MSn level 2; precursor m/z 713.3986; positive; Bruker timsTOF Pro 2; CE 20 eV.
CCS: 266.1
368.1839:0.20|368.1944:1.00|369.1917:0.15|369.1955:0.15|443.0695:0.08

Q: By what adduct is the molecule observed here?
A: [2M+Na]+
Q: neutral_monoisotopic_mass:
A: 345.2052
Q: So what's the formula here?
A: C19H27N3O3
Q: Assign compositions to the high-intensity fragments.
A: 368.1944 C19H27N3NaO3+
